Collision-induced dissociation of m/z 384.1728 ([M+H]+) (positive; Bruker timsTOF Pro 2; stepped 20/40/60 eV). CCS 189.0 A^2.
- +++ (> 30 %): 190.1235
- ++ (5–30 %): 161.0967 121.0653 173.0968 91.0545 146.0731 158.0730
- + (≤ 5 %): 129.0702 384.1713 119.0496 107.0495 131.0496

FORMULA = C21H22FN3O3
SMILES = COc1cccc(C2CCCN2Cc2nc(COc3ccc(F)cc3)no2)c1
